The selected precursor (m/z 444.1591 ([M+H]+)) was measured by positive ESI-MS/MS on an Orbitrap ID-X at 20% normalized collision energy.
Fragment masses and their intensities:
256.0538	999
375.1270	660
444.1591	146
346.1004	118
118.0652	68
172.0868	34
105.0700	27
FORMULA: C23H21N7OS
GROUPS: amide, benzene ring, pyridine, thiophene, pyrazole
SMILES: Cc1nn(C)c2nc(-c3cccs3)cc(C(=O)NCc3ccccc3Cn3cncn3)c12
